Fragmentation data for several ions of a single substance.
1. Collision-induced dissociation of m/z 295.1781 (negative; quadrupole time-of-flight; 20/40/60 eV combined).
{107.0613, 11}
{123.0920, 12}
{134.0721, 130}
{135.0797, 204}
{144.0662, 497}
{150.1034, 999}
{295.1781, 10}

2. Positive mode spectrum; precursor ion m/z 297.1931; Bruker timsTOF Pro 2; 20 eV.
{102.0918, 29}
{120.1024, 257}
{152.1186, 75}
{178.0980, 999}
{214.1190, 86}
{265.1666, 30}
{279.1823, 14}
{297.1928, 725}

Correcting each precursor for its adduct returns 296.1854 from 295.1781 as [M-H]-; 296.1858 from 297.1931 as [M+H]+.
Question: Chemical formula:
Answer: C14H24N4O3
Question: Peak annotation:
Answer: from the [M-H]- precursor, 150.1034 C8H12N3-; 144.0662 C6H10NO3-; 134.0721 C7H8N3-
Question: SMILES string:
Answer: COCCC(CO)NC(=O)Nc1cnc(C(C)(C)C)nc1
